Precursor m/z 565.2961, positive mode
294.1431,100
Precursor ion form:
[2M+Na]+
Theoretical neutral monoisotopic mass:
271.1532
Composition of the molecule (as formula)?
C12H21N3O4
Key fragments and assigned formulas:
294.1431 C12H21N3NaO4+
Q: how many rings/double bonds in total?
4
MS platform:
Bruker timsTOF Pro 2
Energy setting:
20 eV
CCS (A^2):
223.1
